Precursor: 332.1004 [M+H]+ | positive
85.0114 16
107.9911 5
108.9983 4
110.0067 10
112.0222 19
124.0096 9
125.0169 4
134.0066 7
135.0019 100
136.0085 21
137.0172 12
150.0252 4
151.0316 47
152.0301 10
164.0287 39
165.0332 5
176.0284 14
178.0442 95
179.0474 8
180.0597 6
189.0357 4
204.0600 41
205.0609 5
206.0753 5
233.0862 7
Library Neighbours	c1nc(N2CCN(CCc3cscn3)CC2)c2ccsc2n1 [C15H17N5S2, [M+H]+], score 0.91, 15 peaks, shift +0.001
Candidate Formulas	C15H17N5S2 (+1.8 ppm), C9H14ClN9O3 (+7.0 ppm), C17H15F2N3S (-7.1 ppm), C9H13F4N5O4 (+8.3 ppm); 69 CHNOPSFCl formulas within 10 ppm
Formula	C15H17N5S2
Precursor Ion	C15H18N5S2+
Smiles	c12ccsc1ncnc2N1CCN(CCc2cncs2)CC1
Instrument	Bruker timsTOF Pro 2
Collision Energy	60 eV
Ccs	171.9
